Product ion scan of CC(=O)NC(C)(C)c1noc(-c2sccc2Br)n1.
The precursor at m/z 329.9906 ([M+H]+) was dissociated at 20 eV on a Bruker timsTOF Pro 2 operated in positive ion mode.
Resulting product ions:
30-100%: 188.900 270.954 287.981 329.992
5-30%: 100.076
